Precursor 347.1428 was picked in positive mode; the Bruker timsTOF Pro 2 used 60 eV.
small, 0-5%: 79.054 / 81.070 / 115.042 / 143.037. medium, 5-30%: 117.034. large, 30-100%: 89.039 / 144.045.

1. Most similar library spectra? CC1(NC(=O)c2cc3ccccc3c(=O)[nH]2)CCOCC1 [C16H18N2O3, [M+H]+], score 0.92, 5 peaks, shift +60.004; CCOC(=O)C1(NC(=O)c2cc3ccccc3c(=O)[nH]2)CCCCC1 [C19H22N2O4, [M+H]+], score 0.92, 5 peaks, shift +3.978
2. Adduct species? [M+H]+
3. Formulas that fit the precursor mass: C18H22N2O3S (+1.2 ppm), C17H24ClFO4 (+2.3 ppm), C12H23N6O2PS (+4.2 ppm), C15H21ClF2N4O (-4.8 ppm), C11H25ClFN4O3P (+5.3 ppm); 78 CHNOPSFCl formulas within 10 ppm
4. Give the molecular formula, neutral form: C18H22N2O3S
5. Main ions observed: 144.045 C9H6NO+; 143.037 C9H5NO+; 81.070 C6H9+
6. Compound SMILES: CCS(=O)C1CCCCC1NC(=O)c1cc2ccccc2c(=O)[nH]1
7. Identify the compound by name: N-[2-(ethanesulfinyl)cyclohexyl]-1-oxo-1,2-dihydroisoquinoline-3-carboxamide
